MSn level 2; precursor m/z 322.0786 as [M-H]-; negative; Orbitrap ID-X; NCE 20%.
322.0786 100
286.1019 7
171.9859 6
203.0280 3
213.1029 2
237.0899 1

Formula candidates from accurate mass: C15H18ClN3OS (-0.1 ppm), C14H18N3O2PS (+0.4 ppm), C10H21ClF2NO4P (-1.9 ppm), C9H19F2NO7S (+2.6 ppm), C18H11F2N3O (-3.5 ppm); 31 CHNOPSFCl formulas within 5 ppm. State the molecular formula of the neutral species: C15H18ClN3OS. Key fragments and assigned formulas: 286.1019 C15H16N3OS-; 171.9859 C9H2NOS-. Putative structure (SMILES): CNC1CCCN(C(=O)c2c[nH]cc2-c2ccc(Cl)s2)C1.
